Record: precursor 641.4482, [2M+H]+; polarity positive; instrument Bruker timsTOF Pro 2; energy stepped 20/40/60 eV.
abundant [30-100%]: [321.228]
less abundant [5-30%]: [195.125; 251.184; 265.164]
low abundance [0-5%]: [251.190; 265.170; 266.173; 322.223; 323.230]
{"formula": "C17H28N4O2", "fragments": "321.228 C17H29N4O2+; 265.164 C13H21N4O2+; 195.125 C9H15N4O+", "smiles": "CC(C)COc1cncc(N2CCCN(C(=O)C(C)C)CC2)n1"}
